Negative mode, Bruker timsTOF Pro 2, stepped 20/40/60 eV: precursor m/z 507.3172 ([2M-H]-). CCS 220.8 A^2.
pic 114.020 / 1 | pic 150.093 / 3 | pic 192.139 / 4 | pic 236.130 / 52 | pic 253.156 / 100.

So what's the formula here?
C13H22N2O3
Precursor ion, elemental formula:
C26H43N4O6-
Hydrogen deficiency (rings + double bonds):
4
Elucidated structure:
N1(C(=O)CC(N)C(=O)O)CC2(CCCC2)CC1C
What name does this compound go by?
(2S)-2-amino-4-{3-methyl-2-azaspiro[4.4]nonan-2-yl}-4-oxobutanoic acid
